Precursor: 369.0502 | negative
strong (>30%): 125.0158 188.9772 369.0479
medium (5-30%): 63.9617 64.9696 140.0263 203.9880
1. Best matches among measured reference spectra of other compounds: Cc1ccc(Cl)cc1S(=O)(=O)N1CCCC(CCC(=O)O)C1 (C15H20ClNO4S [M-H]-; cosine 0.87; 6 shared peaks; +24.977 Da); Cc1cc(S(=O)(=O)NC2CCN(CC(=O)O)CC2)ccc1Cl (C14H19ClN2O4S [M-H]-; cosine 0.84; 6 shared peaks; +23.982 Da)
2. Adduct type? [M-H]-
3. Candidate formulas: C14H12F6N2OS (+0.1 ppm), C16H19ClN2O2S2 (-0.5 ppm), C20H13F2O3P (+1.2 ppm), C8H21Cl2FN6OS2 (-1.2 ppm), C18H14ClF3O3 (-2.4 ppm); 96 CHNOPSFCl formulas within 5 ppm
4. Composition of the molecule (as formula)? C16H19ClN2O2S2
5. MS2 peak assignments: 125.0158 C7H6Cl-
6. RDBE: 8
7. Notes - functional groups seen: tertiary amine; sulfonamide; benzene ring; pyrrolidine; thiophene; aryl chloride
8. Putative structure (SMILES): Cc1ccc(Cl)cc1S(=O)(=O)NC1CCN(Cc2ccsc2)C1
9. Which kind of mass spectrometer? Orbitrap ID-X, MSn scans merged into one pseudo-MS2
10. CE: NCE 20/40/45/60 merged
